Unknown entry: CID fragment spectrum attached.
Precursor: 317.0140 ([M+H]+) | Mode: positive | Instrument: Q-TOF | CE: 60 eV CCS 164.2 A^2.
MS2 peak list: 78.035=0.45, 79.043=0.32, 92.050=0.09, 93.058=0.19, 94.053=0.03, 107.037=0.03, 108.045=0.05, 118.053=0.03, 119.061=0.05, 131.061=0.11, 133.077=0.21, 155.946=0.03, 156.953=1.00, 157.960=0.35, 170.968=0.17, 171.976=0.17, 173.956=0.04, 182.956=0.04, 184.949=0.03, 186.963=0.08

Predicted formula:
C11H13BrN2O4
Predicted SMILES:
COCC(C)(NC(=O)c1ccncc1Br)C(=O)O
Best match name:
2-[(3-bromopyridin-4-yl)formamido]-3-methoxy-2-methylpropanoic acid
